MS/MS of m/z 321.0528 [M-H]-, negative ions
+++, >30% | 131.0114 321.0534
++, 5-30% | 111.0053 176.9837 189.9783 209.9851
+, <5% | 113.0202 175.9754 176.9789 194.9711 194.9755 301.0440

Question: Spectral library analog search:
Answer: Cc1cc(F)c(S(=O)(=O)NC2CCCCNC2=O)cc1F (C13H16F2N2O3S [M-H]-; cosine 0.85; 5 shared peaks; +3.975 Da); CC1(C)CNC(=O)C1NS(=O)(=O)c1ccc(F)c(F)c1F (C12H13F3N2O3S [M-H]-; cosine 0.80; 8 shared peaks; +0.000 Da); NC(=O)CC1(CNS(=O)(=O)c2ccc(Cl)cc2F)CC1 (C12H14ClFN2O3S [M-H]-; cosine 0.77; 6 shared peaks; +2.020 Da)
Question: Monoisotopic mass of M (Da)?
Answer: 322.0599
Question: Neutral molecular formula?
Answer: C12H13F3N2O3S
Question: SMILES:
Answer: O=C1NCCCCC1NS(=O)(=O)c1ccc(F)c(F)c1F
Question: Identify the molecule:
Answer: 2,3,4-trifluoro-N-(2-oxoazepan-3-yl)benzene-1-sulfonamide
Question: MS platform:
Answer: Bruker timsTOF Pro 2
Question: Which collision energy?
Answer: stepped 20/40/60 eV
Question: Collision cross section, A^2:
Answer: 162.6
